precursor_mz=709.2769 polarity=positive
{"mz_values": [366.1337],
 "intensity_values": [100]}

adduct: [2M+Na]+
formula: C17H18FN5O2
rdbe: 11
instrument: Bruker timsTOF Pro 2
collision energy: 20 eV
ccs: 244.0
